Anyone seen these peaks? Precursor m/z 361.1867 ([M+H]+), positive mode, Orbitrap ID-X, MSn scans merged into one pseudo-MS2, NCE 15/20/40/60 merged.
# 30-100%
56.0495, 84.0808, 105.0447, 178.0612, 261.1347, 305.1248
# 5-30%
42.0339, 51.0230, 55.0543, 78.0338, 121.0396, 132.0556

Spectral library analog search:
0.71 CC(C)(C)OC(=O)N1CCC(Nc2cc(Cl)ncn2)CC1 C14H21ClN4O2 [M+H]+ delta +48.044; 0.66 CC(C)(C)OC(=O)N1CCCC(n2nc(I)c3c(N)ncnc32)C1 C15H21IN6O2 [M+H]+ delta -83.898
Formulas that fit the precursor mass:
C16H26F2N4OS (-0.3 ppm), C16H32ClF2O2P (-0.6 ppm), C18H24N4O4 (-0.9 ppm), C10H26ClFN8O3 (-1.7 ppm); 31 CHNOPSFCl formulas within 5 ppm
What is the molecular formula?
C18H24N4O4
Fragmentation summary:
261.1347 C13H17N4O2+; 105.0447 C6H5N2+; 84.0808 C5H10N+
Chemical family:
Organoheterocyclic compounds > Piperidines > Piperidinecarboxylic acids and derivatives
What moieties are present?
carbamate, pyridine, piperidine
Write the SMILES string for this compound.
CC(C)(C)OC(=O)N1CCC(OCc2nc(-c3ccncc3)no2)CC1
